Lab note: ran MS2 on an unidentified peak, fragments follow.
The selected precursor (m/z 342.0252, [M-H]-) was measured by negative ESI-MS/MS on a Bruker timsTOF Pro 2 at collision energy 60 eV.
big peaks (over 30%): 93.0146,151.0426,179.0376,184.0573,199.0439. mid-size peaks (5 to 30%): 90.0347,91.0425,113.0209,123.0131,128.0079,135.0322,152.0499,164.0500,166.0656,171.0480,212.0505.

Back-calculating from [M-H]-, 342.0252 + 1.0073 yields a neutral mass of 343.0325 Da.
Accurate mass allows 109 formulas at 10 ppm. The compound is C14H11F2NO5S (-0.4 ppm, 9 rings plus double bonds).
Subformula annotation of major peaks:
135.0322 C7H5NO2-, loss of C7H5F2O3S
128.0079 C6H2F2O-, loss of C8H8NO4S
113.0209 C6H3F2-, loss of C8H7NO5S
93.0146 C6H2F-, loss of C8H8FNO5S
91.0425 C6H5N-, loss of C8H5F2O5S
90.0347 C6H4N-, loss of C8H6F2O5S
Here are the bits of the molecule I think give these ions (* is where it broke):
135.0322 *Nc1ccc(C(=O)O)cc1
128.0079 *Oc1cc(F)cc(F)c1*
113.0209 *c1cc(F)cc(F)c1*
91.0425 *Nc1ccc(*)cc1
Top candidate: 4-(2,4-difluoro-6-methoxybenzenesulfonamido)benzoic acid, C14H11F2NO5S, SMILES COc1cc(F)cc(F)c1S(=O)(=O)Nc1ccc(C(=O)O)cc1
